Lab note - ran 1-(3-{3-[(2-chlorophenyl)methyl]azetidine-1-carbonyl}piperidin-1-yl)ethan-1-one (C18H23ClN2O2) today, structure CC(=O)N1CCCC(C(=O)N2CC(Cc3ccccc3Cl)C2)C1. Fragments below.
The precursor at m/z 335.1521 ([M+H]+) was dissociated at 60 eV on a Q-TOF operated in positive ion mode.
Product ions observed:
m/z = 84.082, intensity = 98; m/z = 94.066, intensity = 5; m/z = 111.093, intensity = 5; m/z = 112.077, intensity = 100; m/z = 125.016, intensity = 35; m/z = 126.092, intensity = 7; m/z = 129.070, intensity = 11; m/z = 130.078, intensity = 12
CCS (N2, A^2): 178.6
